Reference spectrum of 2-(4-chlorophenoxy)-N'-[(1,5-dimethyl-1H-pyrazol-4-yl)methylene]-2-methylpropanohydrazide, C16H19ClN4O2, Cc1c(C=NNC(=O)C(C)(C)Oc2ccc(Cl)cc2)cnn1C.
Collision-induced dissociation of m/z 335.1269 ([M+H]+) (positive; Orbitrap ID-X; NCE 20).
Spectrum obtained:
(122.0708 12) (179.1288 100) (189.1133 2) (207.1238 46) (208.1316 4) (335.1266 4)
